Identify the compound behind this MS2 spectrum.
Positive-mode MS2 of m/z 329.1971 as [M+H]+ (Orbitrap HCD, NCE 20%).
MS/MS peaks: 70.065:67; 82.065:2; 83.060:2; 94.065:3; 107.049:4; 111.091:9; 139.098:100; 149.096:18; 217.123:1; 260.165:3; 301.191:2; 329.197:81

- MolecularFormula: C18H24N4O2
- Propose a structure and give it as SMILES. C1(n2ccnn2)CCN(C(=O)CCc2ccc(OCCC)cc2)C1
